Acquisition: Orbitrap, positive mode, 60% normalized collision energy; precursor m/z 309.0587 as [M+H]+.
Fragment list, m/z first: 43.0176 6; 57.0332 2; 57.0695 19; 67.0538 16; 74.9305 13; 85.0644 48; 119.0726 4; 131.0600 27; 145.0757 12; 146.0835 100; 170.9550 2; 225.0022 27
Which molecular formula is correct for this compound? C14H17BrN2O. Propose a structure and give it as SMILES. Cc1cc2c(cnn2C2CCCCO2)c(Br)c1C.
